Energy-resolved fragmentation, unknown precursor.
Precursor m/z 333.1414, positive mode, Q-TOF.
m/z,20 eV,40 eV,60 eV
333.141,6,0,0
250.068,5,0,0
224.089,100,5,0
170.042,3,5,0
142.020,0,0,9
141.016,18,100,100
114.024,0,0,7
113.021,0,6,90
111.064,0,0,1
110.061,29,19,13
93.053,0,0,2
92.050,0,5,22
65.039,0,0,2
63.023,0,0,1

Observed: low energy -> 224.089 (C12H12F2NO+) base peak; high energy -> 141.016 (C7H3F2O+) base peak.
Q: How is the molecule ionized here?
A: [M+H]+
Q: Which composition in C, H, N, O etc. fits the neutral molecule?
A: C18H18F2N2O2
Q: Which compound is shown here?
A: 2-{[1-(3,4-difluorobenzoyl)piperidin-4-yl]oxy}-6-methylpyridine
Q: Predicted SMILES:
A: Cc1cccc(OC2CCN(C(=O)c3ccc(F)c(F)c3)CC2)n1
